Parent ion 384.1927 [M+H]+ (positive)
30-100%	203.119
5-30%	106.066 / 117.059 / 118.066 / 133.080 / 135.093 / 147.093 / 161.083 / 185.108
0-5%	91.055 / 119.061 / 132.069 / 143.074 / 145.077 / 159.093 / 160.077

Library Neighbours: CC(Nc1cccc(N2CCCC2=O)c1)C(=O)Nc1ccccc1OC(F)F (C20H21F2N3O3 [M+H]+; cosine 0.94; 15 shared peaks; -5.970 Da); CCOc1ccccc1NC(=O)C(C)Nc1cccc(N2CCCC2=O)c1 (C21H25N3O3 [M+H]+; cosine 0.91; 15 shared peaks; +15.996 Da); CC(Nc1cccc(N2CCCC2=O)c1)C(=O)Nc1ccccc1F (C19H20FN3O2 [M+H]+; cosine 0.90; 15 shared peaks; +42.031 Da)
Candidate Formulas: C16H28F3N3O2S (0.0 ppm), C14H25N9O2S (+0.6 ppm), C21H25N3O4 (+2.4 ppm), C13H26F5N3O4 (+2.8 ppm), C16H23F2N7O2 (-7.1 ppm); 69 CHNOPSFCl formulas within 10 ppm
Formula: C21H25N3O4
Fragments: 203.119 C12H15N2O+; 185.108 C12H13N2+; 147.093 C9H11N2+
Groups: amide, lactam, methoxy, aniline nitrogen, benzene ring
Smiles: COc1ccc(OC)c(NC(=O)C(C)Nc2cccc(N3CCCC3=O)c2)c1
Instrument: Bruker timsTOF Pro 2
Collision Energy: 60 eV
Ccs: 194.0
